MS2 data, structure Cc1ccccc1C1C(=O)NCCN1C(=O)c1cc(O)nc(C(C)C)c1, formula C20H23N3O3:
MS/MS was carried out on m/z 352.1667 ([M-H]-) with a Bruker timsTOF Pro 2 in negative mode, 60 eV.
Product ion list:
94.0295 8 C5H4NO-;
107.0390 5;
108.0456 4;
108.0819 100 C7H10N-;
116.0505 4 C8H6N-;
134.0606 2 C8H8NO-;
135.0687 4 C8H9NO-;
136.0770 49 C8H10NO-;
144.0456 2 C9H6NO-;
161.0726 3 C9H9N2O-;
175.0873 3 C10H11N2O-;
187.0528 2 C10H7N2O2-
Collision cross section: 194.2
